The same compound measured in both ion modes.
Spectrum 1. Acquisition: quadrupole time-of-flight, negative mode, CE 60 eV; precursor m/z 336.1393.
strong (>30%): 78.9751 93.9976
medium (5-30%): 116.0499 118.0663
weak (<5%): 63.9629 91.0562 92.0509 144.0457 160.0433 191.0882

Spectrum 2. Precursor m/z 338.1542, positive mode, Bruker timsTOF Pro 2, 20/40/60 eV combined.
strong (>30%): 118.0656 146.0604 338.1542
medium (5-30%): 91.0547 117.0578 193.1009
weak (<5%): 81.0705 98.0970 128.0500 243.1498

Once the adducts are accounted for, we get 337.1466 from 336.1393 as [M-H]-, 337.1469 from 338.1542 as [M+H]+.
Formula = C16H23N3O3S
Fragments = from the [M+H]+ precursor, 146.0604 C9H8NO+, 118.0656 C8H8N+, 117.0578 C8H7N+, 91.0547 C7H7+, 81.0705 C6H9+
Smiles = C1C(C(=O)NCC2CCCC2NS(C)(=O)=O)C1c1cccnc1
